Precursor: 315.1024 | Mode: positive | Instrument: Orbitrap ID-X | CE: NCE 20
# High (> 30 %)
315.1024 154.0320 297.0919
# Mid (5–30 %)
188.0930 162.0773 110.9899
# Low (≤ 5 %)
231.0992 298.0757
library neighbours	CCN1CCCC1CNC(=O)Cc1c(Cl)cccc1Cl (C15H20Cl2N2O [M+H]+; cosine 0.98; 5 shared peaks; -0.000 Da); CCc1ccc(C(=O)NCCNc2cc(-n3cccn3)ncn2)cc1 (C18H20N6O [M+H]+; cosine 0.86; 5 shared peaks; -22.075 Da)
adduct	[M+H]+
formula	C14H14N6OS
fragments	297.0919 C14H13N6S+; 188.0930 C9H10N5+; 162.0773 C7H8N5+; 154.0320 C7H8NOS+; 110.9899 C5H3OS+
smiles	O=C(NCCNc1ccc(-n2cccn2)nn1)c1cccs1
name	N-(2-((6-(1H-pyrazol-1-yl)pyridazin-3-yl)amino)ethyl)thiophene-2-carboxamide
